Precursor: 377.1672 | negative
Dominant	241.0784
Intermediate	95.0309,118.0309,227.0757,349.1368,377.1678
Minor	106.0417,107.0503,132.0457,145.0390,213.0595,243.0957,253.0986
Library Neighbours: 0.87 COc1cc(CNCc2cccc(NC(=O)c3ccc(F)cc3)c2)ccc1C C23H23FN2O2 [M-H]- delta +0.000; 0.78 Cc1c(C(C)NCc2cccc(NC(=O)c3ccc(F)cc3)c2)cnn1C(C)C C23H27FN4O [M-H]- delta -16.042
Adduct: [M-H]-
Neutral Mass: 378.1744
Formula: C23H23FN2O2
Smiles: CCOc1cccc(CNCc2cccc(NC(=O)c3ccc(F)cc3)c2)c1
Instrument: Bruker timsTOF Pro 2
Collision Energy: 40 eV
Ccs: 192.2
